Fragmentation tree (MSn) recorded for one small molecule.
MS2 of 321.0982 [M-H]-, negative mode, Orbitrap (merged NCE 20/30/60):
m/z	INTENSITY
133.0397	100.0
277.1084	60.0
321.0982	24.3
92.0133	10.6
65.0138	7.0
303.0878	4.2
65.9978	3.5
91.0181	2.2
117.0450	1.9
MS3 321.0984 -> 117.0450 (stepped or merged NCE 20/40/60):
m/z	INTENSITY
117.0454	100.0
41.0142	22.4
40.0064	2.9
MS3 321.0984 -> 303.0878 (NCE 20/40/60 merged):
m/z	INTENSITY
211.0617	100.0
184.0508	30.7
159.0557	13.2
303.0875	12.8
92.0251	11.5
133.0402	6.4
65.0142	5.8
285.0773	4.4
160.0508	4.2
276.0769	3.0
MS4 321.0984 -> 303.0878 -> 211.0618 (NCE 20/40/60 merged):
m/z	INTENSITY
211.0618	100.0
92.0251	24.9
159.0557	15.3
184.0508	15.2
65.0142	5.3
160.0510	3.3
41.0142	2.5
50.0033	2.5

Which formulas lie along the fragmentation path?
C17H13N4O3- -(H2O)-> C17H11N4O2- -(C6H4O)-> C11H7N4O-
{"formula": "C17H14N4O3", "smiles": "O=C(O)c1ccccc1Nc1ccnc(Nc2cccc(O)c2)n1", "name": "4-anilinopyrimidine 8c"}
